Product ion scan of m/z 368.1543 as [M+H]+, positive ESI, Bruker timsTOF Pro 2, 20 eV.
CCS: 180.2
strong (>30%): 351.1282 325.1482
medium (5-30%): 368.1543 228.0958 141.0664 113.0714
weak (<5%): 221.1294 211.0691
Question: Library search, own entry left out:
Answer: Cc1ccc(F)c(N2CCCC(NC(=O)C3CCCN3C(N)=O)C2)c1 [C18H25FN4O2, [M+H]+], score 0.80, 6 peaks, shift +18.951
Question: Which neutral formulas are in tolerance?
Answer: C13H26ClF4N3S (-0.5 ppm), C13H20F3N5O4 (+0.8 ppm), C15H24ClF2N3O3 (-1.1 ppm), C18H23ClFN3O2 (+2.0 ppm), C16H19F2N5O3 (+3.9 ppm); 73 CHNOPSFCl formulas within 10 ppm
Question: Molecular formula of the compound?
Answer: C18H23ClFN3O2
Question: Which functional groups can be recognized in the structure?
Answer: amide, urea, benzene ring, pyrrolidine, aryl fluoride, aryl chloride
Question: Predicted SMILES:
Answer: NC(=O)N1CCCC1C(=O)NCC1(c2cccc(Cl)c2F)CCCC1
